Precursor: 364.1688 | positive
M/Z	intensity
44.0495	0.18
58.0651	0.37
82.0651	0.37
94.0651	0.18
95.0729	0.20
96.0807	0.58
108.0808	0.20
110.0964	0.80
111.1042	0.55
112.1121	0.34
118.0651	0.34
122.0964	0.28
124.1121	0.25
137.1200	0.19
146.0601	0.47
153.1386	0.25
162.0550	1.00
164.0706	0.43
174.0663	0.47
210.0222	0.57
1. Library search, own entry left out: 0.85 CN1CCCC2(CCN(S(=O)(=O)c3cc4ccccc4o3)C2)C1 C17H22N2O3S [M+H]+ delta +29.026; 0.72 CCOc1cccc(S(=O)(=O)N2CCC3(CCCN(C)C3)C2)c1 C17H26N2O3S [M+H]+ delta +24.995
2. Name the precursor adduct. [M+H]+
3. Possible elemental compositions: C18H25N3O3S (-0.4 ppm), C26H21NO (-2.2 ppm), C11H19F6N7 (+2.5 ppm), C11H28ClFN5O3P (+3.6 ppm), C15H23F6NO2 (-4.9 ppm); 35 CHNOPSFCl formulas within 5 ppm
4. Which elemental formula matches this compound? C18H25N3O3S
5. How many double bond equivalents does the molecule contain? 8
6. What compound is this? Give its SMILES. CN1CCCC2(CCN(S(=O)(=O)c3ccc4c(c3)CCC(=O)N4)C2)C1
7. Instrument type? Orbitrap ID-X
8. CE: 60% (normalized)
